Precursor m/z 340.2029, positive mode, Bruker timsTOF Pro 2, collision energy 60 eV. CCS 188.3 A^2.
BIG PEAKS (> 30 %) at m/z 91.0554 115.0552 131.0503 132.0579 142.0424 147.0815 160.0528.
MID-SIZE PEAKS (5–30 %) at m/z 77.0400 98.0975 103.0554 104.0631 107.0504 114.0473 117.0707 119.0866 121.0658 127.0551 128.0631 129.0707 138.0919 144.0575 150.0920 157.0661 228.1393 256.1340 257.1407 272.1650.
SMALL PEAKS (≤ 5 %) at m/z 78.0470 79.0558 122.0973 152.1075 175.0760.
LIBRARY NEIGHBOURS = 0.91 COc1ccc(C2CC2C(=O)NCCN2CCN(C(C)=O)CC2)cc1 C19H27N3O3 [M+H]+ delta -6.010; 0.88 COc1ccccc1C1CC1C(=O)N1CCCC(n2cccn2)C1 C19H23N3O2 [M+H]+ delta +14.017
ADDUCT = [M+H]+
FORMULA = C20H25N3O2
GROUPS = amide; methoxy; benzene ring; piperidine; pyrazole
NAME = 1-[2-(4-methoxyphenyl)cyclopropanecarbonyl]-2-[(1H-pyrazol-1-yl)methyl]piperidine
SMILES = C1(Cn2cccn2)CCCCN1C(=O)C1CC1c1ccc(OC)cc1
